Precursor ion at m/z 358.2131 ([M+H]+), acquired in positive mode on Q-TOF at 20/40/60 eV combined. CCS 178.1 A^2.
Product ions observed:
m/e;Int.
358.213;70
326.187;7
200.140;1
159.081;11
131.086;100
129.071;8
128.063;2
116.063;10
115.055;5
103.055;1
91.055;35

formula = C20H27N3O3
rdbe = 9
smiles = COCCN1C(=O)NC2CN(C(=O)C3(c4ccccc4C)CC3)CCC21
